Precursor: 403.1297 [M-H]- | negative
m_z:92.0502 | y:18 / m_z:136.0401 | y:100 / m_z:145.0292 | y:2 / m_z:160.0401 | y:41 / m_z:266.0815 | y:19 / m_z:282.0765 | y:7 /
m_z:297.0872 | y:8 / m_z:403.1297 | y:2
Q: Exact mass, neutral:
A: 404.1372
Q: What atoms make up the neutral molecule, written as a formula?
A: C23H20N2O5
Q: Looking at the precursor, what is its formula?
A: C23H19N2O5-
Q: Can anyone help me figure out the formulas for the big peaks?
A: 266.0815 C16H12NO3-, 160.0401 C9H6NO2-, 136.0401 C7H6NO2-
Q: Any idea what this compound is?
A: bentiromide
Q: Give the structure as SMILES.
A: O=C(O)c1ccc(NC(=O)C(Cc2ccc(O)cc2)NC(=O)c2ccccc2)cc1
Q: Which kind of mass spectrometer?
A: Orbitrap ID-X
Q: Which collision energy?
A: 30% (normalized)
